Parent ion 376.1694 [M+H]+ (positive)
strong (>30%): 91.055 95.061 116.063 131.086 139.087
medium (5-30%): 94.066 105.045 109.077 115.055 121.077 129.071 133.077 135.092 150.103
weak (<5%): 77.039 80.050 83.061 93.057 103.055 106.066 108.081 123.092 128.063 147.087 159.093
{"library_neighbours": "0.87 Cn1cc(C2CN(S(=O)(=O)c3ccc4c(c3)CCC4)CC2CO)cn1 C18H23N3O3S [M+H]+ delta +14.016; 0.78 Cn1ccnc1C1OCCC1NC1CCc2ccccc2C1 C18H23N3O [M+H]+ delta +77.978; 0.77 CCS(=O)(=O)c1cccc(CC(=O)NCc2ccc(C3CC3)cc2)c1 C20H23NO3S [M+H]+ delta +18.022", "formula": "C19H25N3O3S", "name": "[(3S,4R)-4-(1-methyl-1H-pyrazol-4-yl)-1-(5,6,7,8-tetrahydronaphthalene-2-sulfonyl)pyrrolidin-3-yl]methanol", "smiles": "Cn1cc(C2CN(S(=O)(=O)c3ccc4c(c3)CCCC4)CC2CO)cn1", "instrument": "Bruker timsTOF Pro 2", "collision_energy": "60 eV", "ccs": "197.1"}
